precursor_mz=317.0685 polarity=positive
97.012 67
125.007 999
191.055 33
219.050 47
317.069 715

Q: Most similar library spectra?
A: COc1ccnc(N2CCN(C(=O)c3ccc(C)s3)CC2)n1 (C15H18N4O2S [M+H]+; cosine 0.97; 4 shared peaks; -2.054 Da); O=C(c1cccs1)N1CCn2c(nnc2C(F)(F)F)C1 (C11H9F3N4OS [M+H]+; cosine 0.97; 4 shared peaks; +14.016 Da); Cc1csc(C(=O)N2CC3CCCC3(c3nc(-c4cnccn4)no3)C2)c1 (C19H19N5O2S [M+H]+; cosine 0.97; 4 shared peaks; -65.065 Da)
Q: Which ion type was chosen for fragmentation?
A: [M+H]+
Q: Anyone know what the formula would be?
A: C12H11F3N4OS
Q: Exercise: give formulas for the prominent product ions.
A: 219.050 C7H6F3N4O+; 191.055 C6H6F3N4+
Q: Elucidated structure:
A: Cc1ccc(C(=O)N2CCn3c(nnc3C(F)(F)F)C2)s1
Q: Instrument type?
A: Bruker timsTOF Pro 2
Q: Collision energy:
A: 20/40/60 eV combined
Q: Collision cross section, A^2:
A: 165.3
